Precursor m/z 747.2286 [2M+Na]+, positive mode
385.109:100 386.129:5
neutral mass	362.1201
formula	C20H18N4OS
instrument	Bruker timsTOF Pro 2
collision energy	40 eV
ccs	276.1
